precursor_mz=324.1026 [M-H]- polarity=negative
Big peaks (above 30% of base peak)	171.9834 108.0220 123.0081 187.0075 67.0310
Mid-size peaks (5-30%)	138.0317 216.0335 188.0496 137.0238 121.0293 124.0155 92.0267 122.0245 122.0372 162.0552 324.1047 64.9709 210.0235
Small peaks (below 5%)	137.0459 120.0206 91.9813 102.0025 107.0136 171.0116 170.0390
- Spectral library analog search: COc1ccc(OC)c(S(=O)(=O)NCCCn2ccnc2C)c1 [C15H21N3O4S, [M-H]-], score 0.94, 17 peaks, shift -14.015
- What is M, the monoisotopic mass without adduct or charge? 325.1096
- Chemical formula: C14H19N3O4S
- Major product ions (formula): 216.0335 C8H10NO4S-, 187.0075 C7H7O4S-, 67.0310 C3H3N2-
- What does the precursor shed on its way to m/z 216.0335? C6H8N2
- Substructure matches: methoxy, sulfonamide, benzene ring, imidazole
- Compound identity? N-[3-(1H-imidazol-1-yl)propyl]-2,5-dimethoxybenzene-1-sulfonamide
- SMILES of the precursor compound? COc1ccc(OC)c(S(=O)(=O)NCCCn2ccnc2)c1
- Which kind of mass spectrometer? Bruker timsTOF Pro 2
- Which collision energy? 40 eV
- CCS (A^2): 175.8
